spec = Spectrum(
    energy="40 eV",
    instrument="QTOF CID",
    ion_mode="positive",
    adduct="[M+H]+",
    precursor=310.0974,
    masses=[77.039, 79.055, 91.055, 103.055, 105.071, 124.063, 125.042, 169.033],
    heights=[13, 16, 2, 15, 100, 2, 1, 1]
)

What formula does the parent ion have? C12H16N5O3S+. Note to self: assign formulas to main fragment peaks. 105.071 C8H9+, 103.055 C8H7+, 77.039 C6H5+. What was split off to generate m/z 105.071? C4H7N5O3S. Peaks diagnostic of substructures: 77.039 = phenyl. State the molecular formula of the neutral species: C12H15N5O3S. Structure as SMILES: CNC(=O)c1nn[nH]c1NS(=O)(=O)c1ccc(C)cc1C.
